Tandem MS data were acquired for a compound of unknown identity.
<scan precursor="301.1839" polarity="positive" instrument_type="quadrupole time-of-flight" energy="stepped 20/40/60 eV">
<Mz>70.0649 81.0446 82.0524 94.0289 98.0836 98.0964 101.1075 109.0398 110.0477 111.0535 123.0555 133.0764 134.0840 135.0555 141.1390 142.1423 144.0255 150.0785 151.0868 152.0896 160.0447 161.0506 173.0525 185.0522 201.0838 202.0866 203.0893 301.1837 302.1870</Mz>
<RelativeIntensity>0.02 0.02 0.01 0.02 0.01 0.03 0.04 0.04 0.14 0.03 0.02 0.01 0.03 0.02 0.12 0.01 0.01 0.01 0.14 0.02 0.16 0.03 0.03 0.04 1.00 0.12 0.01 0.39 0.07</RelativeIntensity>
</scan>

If [M+H]+ is correct, the neutral compound is 301.1839 - 1.0073 = 300.1766 Da.
Entry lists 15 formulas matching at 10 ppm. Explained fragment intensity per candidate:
C9H20N10O2 -1.5 ppm, 31%
C14H22F2N4O +1.5 ppm, 86%
C17H21FN4 +5.3 ppm, 13%
C9H25FN6O2S +7.5 ppm, 20%
Selected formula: C14H22F2N4O (error +1.5 ppm, RDBE 5).
Working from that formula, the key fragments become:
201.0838 C9H11F2N2O+, loss of C5H12N2
160.0447 C6H6F2N2O+, loss of C8H17N2
151.0868 C8H11N2O+, loss of C6H12F2N2
141.1390 C8H17N2+, loss of C6H6F2N2O
110.0477 C5H6N2O+, loss of C9H17F2N2
Which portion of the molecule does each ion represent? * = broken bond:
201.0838 *C(C)CNc1ccc(OC(F)F)cn1
160.0447 *Nc1ccc(OC(F)F)cn1
151.0868 *Oc1ccc(NCC(*)C)nc1
141.1390 *CC(C)N1CCN(C)CC1
Answer: C14H22F2N4O, CC(CNc1ccc(OC(F)F)cn1)N1CCN(C)CC1
This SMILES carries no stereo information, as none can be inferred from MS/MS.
